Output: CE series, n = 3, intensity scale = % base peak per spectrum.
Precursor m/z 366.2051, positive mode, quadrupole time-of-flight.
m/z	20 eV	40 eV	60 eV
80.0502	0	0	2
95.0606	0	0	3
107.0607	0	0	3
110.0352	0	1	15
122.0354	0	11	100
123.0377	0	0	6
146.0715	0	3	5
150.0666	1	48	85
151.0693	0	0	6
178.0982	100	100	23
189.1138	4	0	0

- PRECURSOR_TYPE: [M+H]+
- Main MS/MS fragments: 178.0982 C9H12N3O+; 150.0666 C7H8N3O+
- Provide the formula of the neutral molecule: C19H23N7O
- SMILES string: CCn1nc(NC(=O)N2CCN(c3ccc(C#N)cn3)CC2)cc1C1CC1
